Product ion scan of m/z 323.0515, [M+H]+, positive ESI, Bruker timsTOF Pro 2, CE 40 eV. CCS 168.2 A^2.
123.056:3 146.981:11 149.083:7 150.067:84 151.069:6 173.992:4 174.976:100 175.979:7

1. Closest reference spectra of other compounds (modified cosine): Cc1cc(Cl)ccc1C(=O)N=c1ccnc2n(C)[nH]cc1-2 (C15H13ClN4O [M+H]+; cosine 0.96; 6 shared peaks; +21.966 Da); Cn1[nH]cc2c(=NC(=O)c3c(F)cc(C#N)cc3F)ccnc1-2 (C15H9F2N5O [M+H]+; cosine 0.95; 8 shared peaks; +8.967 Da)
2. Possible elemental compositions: C14H9ClF2N4O (+2.9 ppm), C9H9F3N6O2S (-5.5 ppm), C11H16Cl2N4OS (+6.3 ppm), C10H15Cl2F3N2O2 (-6.3 ppm), C8H16F2N2O5S2 (-8.2 ppm); 98 CHNOPSFCl formulas within 10 ppm
3. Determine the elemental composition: C14H9ClF2N4O
4. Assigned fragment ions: 174.976 C7H2ClF2O+; 146.981 C6H2ClF2+
5. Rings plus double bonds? 11
6. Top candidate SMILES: Cn1[nH]cc2c(=NC(=O)c3cc(F)c(Cl)cc3F)ccnc1-2
